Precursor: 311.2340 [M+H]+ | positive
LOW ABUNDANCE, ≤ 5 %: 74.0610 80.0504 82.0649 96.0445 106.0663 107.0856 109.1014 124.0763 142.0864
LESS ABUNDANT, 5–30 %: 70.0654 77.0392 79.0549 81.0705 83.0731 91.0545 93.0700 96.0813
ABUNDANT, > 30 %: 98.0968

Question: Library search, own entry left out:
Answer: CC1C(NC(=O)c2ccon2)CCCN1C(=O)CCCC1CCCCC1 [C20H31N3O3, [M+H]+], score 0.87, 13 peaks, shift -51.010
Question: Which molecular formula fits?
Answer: C17H30N2O3
Question: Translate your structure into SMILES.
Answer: CC1(O)CCCN(C(=O)NC2CCOC3(CCCCC3)C2)C1
Question: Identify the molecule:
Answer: 3-hydroxy-3-methyl-N-{1-oxaspiro[5.5]undecan-4-yl}piperidine-1-carboxamide
Question: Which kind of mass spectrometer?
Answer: Bruker timsTOF Pro 2
Question: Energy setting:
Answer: 60 eV
Question: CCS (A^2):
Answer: 173.1
